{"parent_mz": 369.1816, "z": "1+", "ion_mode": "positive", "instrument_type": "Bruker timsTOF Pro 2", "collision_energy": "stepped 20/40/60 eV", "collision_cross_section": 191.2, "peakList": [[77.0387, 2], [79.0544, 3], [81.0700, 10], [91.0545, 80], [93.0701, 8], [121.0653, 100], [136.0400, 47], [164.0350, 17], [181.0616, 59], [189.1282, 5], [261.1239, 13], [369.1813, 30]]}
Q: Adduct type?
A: [M+H]+
Q: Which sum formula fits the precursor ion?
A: C21H25N2O4+
Q: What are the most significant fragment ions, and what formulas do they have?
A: 261.1239 C14H17N2O3+; 181.0616 C8H9N2O3+; 164.0350 C8H6NO3+; 136.0400 C7H6NO2+; 121.0653 C8H9O+; 93.0701 C7H9+; 91.0545 C7H7+; 81.0700 C6H9+
Q: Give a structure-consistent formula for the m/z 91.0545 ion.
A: C7H7+
Q: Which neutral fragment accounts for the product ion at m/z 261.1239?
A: C7H8O
Q: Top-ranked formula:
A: C21H24N2O4
Q: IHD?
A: 11
Q: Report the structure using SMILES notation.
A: COC(=O)c1ccc(C(=O)NCC2(c3ccccc3OC)CCCC2)nc1
